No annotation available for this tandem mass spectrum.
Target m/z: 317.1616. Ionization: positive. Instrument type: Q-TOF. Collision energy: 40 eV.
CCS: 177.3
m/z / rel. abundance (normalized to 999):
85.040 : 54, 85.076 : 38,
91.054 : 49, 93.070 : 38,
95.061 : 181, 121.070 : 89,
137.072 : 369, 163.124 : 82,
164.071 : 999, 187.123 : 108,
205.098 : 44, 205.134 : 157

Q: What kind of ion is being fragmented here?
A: [M+H]+
Q: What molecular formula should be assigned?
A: C16H20N4O3
Q: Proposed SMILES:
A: Cc1nc(C2(NC(=O)c3noc4c3CCCCC4)CCC2)no1
